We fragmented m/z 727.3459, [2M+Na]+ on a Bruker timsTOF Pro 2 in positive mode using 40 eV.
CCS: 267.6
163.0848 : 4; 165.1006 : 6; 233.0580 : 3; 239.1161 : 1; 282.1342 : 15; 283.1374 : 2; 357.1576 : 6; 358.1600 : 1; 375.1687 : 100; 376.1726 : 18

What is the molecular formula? C21H24N2O3. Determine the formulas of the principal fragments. 375.1687 C21H24N2NaO3+; 357.1576 C21H22N2NaO2+; 165.1006 C7H14N2NaO+; 163.0848 C7H12N2NaO+. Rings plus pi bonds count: 11. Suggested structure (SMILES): NC(=O)CC1CCN(C(=O)C(Oc2ccccc2)c2ccccc2)CC1. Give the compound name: 2-[1-(2-phenoxy-2-phenylacetyl)piperidin-4-yl]acetamide.
